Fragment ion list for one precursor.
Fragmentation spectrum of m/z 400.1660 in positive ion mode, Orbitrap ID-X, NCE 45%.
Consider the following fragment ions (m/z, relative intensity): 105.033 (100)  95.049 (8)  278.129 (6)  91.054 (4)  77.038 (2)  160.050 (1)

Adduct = [M+H]+
Formula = C24H21N3O3
Smiles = O=C(O)c1ccc2c(c1)nc(NC(=O)c1ccccc1)n2CCCc1ccccc1
